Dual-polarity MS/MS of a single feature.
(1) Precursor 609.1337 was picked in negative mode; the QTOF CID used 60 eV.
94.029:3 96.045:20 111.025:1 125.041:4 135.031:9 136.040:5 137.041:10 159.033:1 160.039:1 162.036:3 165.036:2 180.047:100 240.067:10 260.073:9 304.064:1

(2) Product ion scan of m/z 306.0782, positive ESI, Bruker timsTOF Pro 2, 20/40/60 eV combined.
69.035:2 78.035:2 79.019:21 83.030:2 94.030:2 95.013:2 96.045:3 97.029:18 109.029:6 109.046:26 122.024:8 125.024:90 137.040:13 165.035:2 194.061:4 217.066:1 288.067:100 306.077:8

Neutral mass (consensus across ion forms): 305.0705 from 609.1337 as [2M-H]-; 305.0709 from 306.0782 as [M+H]+
{"formula": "C15H12FNO5", "fragments": "from the [M+H]+ precursor, 288.067 C15H11FNO4+, 194.061 C10H9FNO2+, 137.040 C8H6FO+, 122.024 C6H4NO2+, 109.046 C7H6F+", "name": "5-{[(7-fluoro-2,3-dihydro-1-benzofuran-2-yl)formamido]methyl}furan-2-carboxylic acid", "smiles": "O=C(O)c1ccc(CNC(=O)C2Cc3cccc(F)c3O2)o1"}
